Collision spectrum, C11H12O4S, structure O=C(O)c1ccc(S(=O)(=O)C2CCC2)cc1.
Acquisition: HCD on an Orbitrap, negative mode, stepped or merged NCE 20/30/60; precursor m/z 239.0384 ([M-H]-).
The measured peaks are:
major [> 30 %] | 195.0481 [C10H11O2S-],63.9619 [O2S-]
moderate [5–30 %] | 239.0380 [C11H11O4S-],139.9932 [C6H4O2S-],119.0167 [C4H7O2S-]
minor [≤ 5 %] | 141.0013 [C6H5O2S-]
